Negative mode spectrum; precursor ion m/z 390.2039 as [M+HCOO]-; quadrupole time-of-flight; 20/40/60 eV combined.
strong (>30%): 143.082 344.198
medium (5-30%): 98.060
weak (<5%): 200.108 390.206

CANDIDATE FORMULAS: C19H27N3O3 (+1.3 ppm), C14H30F3N3OS (-1.4 ppm), C12H24FN9O2 (+5.8 ppm); 27 CHNOPSFCl formulas within 10 ppm
FORMULA: C19H27N3O3
PRECURSOR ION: C20H28N3O5-
FRAGMENTS: 344.198 C19H26N3O3-; 200.108 C13H14NO-; 143.082 C6H11N2O2-; 98.060 C5H8NO-
SMILES: NC(=O)C1(O)CCCN(CCC(=O)NC2CCCc3ccccc32)C1
